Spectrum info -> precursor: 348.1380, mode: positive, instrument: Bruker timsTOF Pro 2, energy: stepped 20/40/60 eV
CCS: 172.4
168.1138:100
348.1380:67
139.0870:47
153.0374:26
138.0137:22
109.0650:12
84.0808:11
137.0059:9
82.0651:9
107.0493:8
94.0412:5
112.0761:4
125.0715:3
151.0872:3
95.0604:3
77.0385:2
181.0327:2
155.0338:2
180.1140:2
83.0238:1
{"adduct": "[M+H]+", "neutral_mass": "347.1304", "candidate_formulas": "C17H21N3O3S (+1.0 ppm), C9H25N5O5S2 (+2.9 ppm), C14H19F6NO2 (-3.7 ppm), C13H22F4NO3P (+9.7 ppm); 70 CHNOPSFCl formulas within 10 ppm", "formula": "C17H21N3O3S", "precursor_ion": "C17H22N3O3S+", "fragments": "168.1138 C8H14N3O+, 153.0374 C8H9OS+, 139.0870 C7H11N2O+", "rdbe": "9", "groups": "amide; methoxy; thioether; benzene ring; piperidine", "smiles": "COc1cccc(SCC(=O)N2CCCC(c3nc(C)no3)C2)c1"}
